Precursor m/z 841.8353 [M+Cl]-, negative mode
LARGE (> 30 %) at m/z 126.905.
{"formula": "C18H24I3N3O9", "class": "Benzene and substituted derivatives / Benzoic acids and derivatives", "smiles": "O=C(NCC(O)CO)c1c(I)c(C(=O)NCC(O)CO)c(I)c(N(CCO)C(=O)CO)c1I", "name": "ioversol", "instrument": "Orbitrap ID-X", "collision_energy": "stepped or merged NCE 20/30/60"}
